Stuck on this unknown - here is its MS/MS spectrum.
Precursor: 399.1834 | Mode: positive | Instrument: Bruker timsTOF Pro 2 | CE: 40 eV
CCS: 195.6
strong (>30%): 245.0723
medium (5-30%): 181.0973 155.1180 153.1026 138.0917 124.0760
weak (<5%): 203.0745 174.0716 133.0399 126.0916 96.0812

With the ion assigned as [M+H]+, the free molecule has mass 399.1834 - 1.0073 = 398.1761.
formula_candidates=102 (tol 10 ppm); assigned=C21H23FN4O3; error=+1.8 ppm; rdbe=12
Main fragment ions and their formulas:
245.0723 C13H10FN2O2+, loss of C8H14N2O
181.0973 C9H13N2O2+, loss of C12H11FN2O
155.1180 C8H15N2O+, loss of C13H9FN2O2
153.1026 C8H13N2O+, loss of C13H11FN2O2
138.0917 C8H12NO+, loss of C13H12FN3O2
124.0760 C7H10NO+, loss of C14H14FN3O2
96.0812 C6H10N+, loss of C15H14FN3O3
Annotated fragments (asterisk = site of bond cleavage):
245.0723 *C(=O)NCc1ccnc(Oc2ccc(F)cc2)c1
181.0973 *C(=O)N1CCCC2C(=O)N(C)CC21
155.1180 *N1CCCC2C(=O)N(C)CC21
153.1026 *N1CCCC2C(=O)N(C)CC21
In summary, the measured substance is CN1CC2C(CCCN2C(=O)NCc2ccnc(Oc3ccc(F)cc3)c2)C1=O, of composition C21H23FN4O3.
